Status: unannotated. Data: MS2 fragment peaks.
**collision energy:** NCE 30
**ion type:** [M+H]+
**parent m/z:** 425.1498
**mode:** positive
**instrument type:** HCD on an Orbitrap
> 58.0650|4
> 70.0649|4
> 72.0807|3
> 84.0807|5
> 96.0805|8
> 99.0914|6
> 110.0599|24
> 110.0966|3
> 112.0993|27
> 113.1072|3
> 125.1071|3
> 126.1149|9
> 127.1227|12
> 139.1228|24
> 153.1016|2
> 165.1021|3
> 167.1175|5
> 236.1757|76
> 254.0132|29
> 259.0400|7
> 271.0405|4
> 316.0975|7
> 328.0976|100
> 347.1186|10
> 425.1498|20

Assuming [M+H]+, subtracting the adduct gives 425.1498 - 1.0073 = 424.1425 Da for the neutral.
112 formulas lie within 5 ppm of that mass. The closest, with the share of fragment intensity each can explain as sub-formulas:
C18H22ClFN6O3 -0.2 ppm, 99%
C17H22FN6O4P +0.2 ppm, 99%
C19H26ClN4O3P -1.4 ppm, 97%
C20H26Cl2N4O2 -1.8 ppm, 96%
Coverage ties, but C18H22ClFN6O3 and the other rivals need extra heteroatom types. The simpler C20H26Cl2N4O2 is right (-1.8 ppm; RDBE 9).
Top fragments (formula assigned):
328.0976 C15H20Cl2N3O+, loss of C5H7NO
254.0132 C12H10Cl2NO+, loss of C8H17N3O
236.1757 C13H22N3O+, loss of C7H5Cl2NO
112.0993 C6H12N2+, loss of C14H15Cl2N2O2
110.0599 C6H8NO+, loss of C14H19Cl2N3O
Give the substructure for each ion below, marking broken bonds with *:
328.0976 *CN1CCCN(C(C)C(=O)Nc2cccc(Cl)c2Cl)CC1
236.1757 *C(C)N1CCCN(Cc2nc(C)c(C)o2)CC1
112.0993 *CN1CCCN(*)CC1
110.0599 *Cc1nc(C)c(C)o1
It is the C20H26Cl2N4O2 compound drawn as Cc1nc(CN2CCCN(C(C)C(=O)Nc3cccc(Cl)c3Cl)CC2)oc1C.
